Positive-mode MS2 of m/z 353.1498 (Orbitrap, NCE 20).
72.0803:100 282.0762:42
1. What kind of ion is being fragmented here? [M+H]+
2. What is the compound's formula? C20H20N2O4
3. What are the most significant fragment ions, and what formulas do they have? 282.0762 C16H12NO4+, 72.0803 C4H10N+
4. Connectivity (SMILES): COC(=O)c1ccc(C(=O)Nc2ccccc2C(=O)N2CCCC2)cc1
